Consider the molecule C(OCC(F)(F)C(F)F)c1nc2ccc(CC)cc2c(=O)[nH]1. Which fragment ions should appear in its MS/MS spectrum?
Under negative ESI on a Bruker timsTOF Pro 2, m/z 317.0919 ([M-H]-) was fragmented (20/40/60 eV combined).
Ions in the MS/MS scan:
strong (>30%): 317.092 257.073 237.067 201.067
medium (5-30%): 297.086 277.079 242.050 229.078 209.072 187.087 186.080 173.072 172.063 171.056
weak (<5%): 182.060 158.048
CCS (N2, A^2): 167.4
